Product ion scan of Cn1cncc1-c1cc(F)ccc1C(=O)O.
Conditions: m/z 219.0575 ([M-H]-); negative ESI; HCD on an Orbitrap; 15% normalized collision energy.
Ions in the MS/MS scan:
strong (>30%): 175.067 [C10H8FN2-]
medium (5-30%): 95.030 [C6H4F-] 155.061 [C10H7N2-] 173.051 [C10H6FN2-] 219.057 [C11H8FN2O2-]
weak (<5%): 111.025 [C6H4FO-]
